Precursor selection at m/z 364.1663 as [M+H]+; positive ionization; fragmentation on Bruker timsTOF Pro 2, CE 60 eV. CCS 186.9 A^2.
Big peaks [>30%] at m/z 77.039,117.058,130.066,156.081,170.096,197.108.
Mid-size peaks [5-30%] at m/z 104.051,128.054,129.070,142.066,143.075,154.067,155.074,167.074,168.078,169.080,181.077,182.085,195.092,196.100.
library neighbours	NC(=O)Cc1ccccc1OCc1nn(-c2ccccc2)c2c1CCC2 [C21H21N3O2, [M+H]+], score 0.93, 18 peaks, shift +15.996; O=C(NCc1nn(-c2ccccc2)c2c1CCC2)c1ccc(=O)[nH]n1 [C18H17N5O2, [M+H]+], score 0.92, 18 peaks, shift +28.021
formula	C21H21N3O3
fragments	197.108 C13H13N2+; 196.100 C13H12N2+; 195.092 C13H11N2+; 182.085 C12H10N2+; 181.077 C12H9N2+; 154.067 C11H8N+; 104.051 C7H6N+; 77.039 C6H5+
diagnostic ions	77.039 = phenyl
smiles	NC(=O)COc1ccc(OCc2nn(-c3ccccc3)c3c2CCC3)cc1
name	2-[4-({1-phenyl-1H,4H,5H,6H-cyclopenta[c]pyrazol-3-yl}methoxy)phenoxy]acetamide
